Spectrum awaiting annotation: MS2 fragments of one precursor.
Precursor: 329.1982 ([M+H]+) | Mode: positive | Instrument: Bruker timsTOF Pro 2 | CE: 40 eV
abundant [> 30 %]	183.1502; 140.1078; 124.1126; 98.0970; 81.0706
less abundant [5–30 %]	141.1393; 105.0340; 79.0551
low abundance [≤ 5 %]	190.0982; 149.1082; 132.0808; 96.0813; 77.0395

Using [M+H]+, the arithmetic 329.1982 - 1.0073 gives 328.1909 Da for M.
For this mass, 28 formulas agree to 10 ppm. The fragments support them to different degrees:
C11H24N10S +0.9 ppm, 100%
C18H24N4O2 +3.0 ppm, 100%
C13H25ClN8 +5.6 ppm, 100%
C13H22F2N8 -8.0 ppm, 100%
Fragment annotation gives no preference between C18H24N4O2 and C11H24N10S; C18H24N4O2 is the formula (+3.0 ppm, RDBE 9).
Observed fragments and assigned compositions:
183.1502 C10H19N2O+, loss of C8H6N2O
140.1078 C8H14NO+, loss of C10H11N3O
124.1126 C8H14N+, loss of C10H11N3O2
98.0970 C6H12N+, loss of C12H13N3O2
81.0706 C6H9+, loss of C12H16N4O2
Fragments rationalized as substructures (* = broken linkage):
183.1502 *C(C)NC1CCC(NC(C)=O)CC1
140.1078 *C1CCC(NC(C)=O)CC1
124.1126 *C1CCC(NC(*)C)CC1
81.0706 *C1CCC(*)CC1
Identity: N-(4-{[1-(5-phenyl-1,2,4-oxadiazol-3-yl)ethyl]amino}cyclohexyl)acetamide, C18H24N4O2, structure CC(=O)NC1CCC(NC(C)c2noc(-c3ccccc3)n2)CC1.
